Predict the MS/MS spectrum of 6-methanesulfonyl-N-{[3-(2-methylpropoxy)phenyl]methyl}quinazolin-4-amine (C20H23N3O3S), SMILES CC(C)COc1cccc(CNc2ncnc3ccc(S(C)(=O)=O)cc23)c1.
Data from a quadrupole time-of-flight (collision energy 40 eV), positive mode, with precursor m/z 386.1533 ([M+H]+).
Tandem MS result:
intense: 163.1122 [C11H15O+]; 107.0499 [C7H7O+] | moderate: 145.1020 [C11H13+]; 107.0864 [C8H11+]; 105.0706 [C8H9+]; 93.0706 [C7H9+]; 79.0550 [C6H7+]; 77.0393 [C6H5+]
CCS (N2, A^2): 202.8
